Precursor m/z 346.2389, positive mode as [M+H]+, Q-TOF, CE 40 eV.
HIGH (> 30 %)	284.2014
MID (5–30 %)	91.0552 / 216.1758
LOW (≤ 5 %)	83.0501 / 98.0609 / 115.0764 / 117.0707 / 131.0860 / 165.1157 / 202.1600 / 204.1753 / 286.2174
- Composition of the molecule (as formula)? C21H31NO3
- Which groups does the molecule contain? amide, methoxy, benzene ring, piperidine
- Structural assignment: COC1(C(=O)N2CCCC(CCCc3ccccc3)C2)CCOCC1
